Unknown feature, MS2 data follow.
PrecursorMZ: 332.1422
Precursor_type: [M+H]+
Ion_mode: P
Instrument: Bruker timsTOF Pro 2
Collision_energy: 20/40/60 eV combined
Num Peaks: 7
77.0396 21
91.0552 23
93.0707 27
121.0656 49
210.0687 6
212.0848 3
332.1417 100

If [M+H]+ is correct, the neutral compound is 332.1422 - 1.0073 = 331.1349 Da.
53 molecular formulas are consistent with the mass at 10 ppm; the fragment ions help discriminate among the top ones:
C19H22ClNO2 +3.1 ppm, 100%
C10H21N9S2 -3.7 ppm, 100%
C14H23Cl2N5 +5.7 ppm, 100%
C13H17N9S +6.5 ppm, 100%
Explained-intensity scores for C19H22ClNO2 and C10H21N9S2 are indistinguishable; the molecular formula is C19H22ClNO2 (+3.1 ppm, RDBE 9).
Proposed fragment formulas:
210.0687 C11H13ClNO+, loss of C8H10O
121.0656 C8H9O+, loss of C11H14ClNO
93.0707 C7H9+, loss of C12H14ClNO2
91.0552 C7H7+, loss of C12H16ClNO2; benzyl/tropylium
77.0396 C6H5+, loss of C13H18ClNO2; phenyl
Fragments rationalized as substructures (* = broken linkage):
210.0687 *N1CC(CO)C(c2ccc(Cl)cc2)C1
121.0656 *Cc1ccc(CO)cc1
Structure: c1cc(CO)ccc1CN1CC(CO)C(c2ccc(Cl)cc2)C1 (C19H22ClNO2).
